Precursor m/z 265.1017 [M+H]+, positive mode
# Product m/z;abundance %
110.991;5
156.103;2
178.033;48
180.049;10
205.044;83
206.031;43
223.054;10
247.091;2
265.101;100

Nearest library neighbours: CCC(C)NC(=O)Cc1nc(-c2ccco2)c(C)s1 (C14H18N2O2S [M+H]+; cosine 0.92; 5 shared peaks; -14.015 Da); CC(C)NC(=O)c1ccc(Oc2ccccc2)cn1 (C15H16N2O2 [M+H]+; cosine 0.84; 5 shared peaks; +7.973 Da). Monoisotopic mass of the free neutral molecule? 264.0932. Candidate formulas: C10H14F6O (-1.7 ppm), C13H16N2O2S (+4.4 ppm), C7H16ClF3N4O (-7.8 ppm); 24 CHNOPSFCl formulas within 10 ppm. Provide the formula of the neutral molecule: C13H16N2O2S. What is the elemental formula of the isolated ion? C13H17N2O2S+. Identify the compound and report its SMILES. Cc1oc(-c2ccsc2)nc1CC(=O)NC(C)C. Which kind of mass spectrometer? Bruker timsTOF Pro 2. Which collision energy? 20 eV.
